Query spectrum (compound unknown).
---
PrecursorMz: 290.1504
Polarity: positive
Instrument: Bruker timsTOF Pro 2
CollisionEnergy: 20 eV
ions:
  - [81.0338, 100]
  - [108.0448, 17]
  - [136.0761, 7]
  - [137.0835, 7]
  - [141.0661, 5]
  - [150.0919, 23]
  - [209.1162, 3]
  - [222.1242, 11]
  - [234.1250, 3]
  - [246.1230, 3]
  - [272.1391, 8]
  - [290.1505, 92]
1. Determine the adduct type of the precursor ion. [M+H]+
2. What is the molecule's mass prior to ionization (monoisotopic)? 289.1426
3. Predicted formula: C15H19N3O3
4. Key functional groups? tertiary amine, furan, pyrimidine
5. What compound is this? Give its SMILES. Cn1c(CN(Cc2ccco2)C2CC2)cc(=O)n(C)c1=O
